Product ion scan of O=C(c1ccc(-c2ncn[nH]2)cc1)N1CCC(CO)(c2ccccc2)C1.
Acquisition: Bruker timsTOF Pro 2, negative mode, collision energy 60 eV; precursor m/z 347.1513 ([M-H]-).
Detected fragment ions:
{"masses": [315.1260,199.0635,171.0445,169.0512,143.0494,115.0309],
 "heights": [20,29,2,5,100,5]}
Ion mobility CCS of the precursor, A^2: 194.2
